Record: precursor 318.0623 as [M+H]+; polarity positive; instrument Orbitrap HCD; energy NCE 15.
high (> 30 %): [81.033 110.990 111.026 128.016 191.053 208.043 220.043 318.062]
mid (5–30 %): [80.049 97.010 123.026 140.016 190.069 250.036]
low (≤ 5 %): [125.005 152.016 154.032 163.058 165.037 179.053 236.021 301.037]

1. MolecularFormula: C16H15NO2S2
2. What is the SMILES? O=C(c1cccs1)N(CCc1cccs1)Cc1ccoc1
